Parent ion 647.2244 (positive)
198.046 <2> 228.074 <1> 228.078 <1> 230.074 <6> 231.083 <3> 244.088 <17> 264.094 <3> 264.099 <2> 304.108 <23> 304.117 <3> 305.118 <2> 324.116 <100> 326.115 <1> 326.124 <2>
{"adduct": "[2M+H]+", "formula": "C15H15F2N3O3", "smiles": "COC(=O)C1CCn2c(nnc2C(F)(F)Oc2ccccc2)C1", "instrument": "Bruker timsTOF Pro 2", "collision_energy": "60 eV", "ccs": "252.0"}
